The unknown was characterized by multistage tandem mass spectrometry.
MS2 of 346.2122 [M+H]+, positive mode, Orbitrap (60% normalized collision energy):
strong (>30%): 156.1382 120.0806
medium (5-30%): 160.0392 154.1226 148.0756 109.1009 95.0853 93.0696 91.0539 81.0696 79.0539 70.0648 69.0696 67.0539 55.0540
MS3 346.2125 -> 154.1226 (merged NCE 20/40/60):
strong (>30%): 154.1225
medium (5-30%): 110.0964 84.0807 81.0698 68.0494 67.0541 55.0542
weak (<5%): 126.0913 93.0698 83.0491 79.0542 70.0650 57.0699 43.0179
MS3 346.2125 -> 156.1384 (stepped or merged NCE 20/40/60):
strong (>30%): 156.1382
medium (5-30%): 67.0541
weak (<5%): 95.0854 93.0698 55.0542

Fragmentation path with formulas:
C19H28N3O3+ -(C10H12N2O2)-> C9H16NO+
C19H28N3O3+ -(C10H10N2O2)-> C9H18NO+
FORMULA: C19H27N3O3
SMILES: c1(C(=O)NC)ccc(CNC(=O)N2CCC(C3CCOCC3)C2)cc1
NAME: N-{[4-(methylcarbamoyl)phenyl]methyl}-3-(oxan-4-yl)pyrrolidine-1-carboxamide
